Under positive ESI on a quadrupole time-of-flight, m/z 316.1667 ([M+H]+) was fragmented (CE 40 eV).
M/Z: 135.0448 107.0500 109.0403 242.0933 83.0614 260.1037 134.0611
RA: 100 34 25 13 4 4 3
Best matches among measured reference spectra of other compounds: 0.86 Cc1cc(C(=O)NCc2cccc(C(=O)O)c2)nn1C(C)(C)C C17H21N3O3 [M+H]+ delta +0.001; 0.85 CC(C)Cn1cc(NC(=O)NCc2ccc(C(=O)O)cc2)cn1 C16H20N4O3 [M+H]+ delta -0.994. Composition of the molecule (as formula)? C17H21N3O3. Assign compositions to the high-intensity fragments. 135.0448 C8H7O2+; 109.0403 C5H5N2O+; 107.0500 C7H7O+. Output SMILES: c1(C)nn(C(C)(C)C)cc1C(=O)NCc1ccc(C(=O)O)cc1.
